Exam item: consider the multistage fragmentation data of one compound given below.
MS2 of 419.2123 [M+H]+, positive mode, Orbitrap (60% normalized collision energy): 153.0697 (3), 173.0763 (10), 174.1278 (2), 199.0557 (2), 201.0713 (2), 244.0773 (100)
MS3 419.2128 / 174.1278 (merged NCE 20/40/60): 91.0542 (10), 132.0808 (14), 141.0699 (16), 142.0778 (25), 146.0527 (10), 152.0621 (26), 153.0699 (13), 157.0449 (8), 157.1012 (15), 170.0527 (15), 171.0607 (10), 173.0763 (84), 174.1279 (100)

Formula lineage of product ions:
C26H28FN2O2+, minus C14H12FNO2 gives C12H16N+
1. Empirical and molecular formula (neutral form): C26H27FN2O2
2. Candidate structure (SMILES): Cc1cc(C)cc(C2CCCN2Cc2ccc(Oc3ccc(C(N)=O)cc3F)cc2)c1
3. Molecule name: Aticaprant
